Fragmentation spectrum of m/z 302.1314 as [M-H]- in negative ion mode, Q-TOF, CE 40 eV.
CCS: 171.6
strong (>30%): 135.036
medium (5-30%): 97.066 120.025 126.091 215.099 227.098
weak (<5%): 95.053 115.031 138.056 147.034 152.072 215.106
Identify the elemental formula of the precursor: C16H17FN3O2-. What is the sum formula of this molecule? C16H18FN3O2. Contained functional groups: amide, aniline nitrogen, nitrile, benzene ring, pyrrolidine, aryl fluoride. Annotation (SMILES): CNC(=O)C12CCOCC1CN(c1cccc(F)c1C#N)C2.
